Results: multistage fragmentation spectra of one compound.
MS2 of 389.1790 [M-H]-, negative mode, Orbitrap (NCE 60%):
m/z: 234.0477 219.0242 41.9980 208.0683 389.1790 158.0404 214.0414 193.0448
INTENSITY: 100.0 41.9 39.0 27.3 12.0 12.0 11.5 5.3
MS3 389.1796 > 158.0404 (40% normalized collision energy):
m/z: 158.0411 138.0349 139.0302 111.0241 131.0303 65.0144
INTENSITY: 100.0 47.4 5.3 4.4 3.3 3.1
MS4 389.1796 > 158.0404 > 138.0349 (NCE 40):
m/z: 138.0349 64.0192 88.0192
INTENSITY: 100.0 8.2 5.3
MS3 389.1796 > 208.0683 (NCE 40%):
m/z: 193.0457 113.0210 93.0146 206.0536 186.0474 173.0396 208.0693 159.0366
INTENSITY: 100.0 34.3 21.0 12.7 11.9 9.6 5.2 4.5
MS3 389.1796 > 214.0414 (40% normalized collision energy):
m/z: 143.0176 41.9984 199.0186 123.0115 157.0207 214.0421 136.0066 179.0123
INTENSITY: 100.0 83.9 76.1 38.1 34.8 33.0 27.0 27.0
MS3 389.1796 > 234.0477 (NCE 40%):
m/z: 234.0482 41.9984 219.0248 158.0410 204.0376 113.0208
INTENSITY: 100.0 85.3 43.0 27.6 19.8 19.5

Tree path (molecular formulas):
C20H23F2N4O2- -(C10H18FN3O2)-> C10H5FN- -(FH)-> C10H4N-
C20H23F2N4O2- -(C10H15NO2)-> C10H8F2N3-
Formula	C20H24F2N4O2
Smiles	Cn1nc(-c2ccc(F)cc2F)cc1NC(=O)N1CCCC2(CCOCC2)C1
